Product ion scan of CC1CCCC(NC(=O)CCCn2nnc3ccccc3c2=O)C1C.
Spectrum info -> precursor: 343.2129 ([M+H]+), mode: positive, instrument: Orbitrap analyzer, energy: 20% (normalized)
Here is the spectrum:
intense (>30%): 196.170; 86.060; 195.186; 188.071
moderate (5-30%): 85.076
faint (<5%): 297.197; 111.117; 69.070
